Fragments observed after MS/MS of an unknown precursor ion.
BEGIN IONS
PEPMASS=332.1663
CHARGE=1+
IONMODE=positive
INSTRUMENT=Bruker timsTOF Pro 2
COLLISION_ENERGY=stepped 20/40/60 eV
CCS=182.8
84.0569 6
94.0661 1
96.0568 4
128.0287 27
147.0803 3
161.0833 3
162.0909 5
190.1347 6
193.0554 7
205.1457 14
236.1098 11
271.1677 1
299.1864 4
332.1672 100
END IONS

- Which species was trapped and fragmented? [M+H]+
- Neutral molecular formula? C15H21N7S
- Which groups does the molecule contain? thioether, pyrimidine
- Report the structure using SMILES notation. CCCCc1c(C)nc2nc(SCc3ncnn3C)nn2c1C
